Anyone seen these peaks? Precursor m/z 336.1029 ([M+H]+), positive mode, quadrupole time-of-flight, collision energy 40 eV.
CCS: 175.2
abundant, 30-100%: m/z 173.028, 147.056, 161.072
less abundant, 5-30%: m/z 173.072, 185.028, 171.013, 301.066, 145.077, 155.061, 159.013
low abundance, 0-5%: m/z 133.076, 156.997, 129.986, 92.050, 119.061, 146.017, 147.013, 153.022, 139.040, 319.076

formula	C15H15ClFN5O
smiles	NC(=O)c1cccnc1N1CCN(c2ncc(Cl)cc2F)CC1
